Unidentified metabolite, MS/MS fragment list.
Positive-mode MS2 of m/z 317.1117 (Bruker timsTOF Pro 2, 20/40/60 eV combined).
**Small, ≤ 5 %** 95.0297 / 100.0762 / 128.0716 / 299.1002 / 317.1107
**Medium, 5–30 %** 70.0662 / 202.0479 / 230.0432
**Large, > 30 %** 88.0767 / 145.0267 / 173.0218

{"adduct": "[M+H]+", "formula": "C14H15F3N2O3", "smiles": "CC1(O)CN(C(=O)CNC(=O)c2ccccc2C(F)(F)F)C1", "name": "N-[2-(3-hydroxy-3-methylazetidin-1-yl)-2-oxoethyl]-2-(trifluoromethyl)benzamide"}
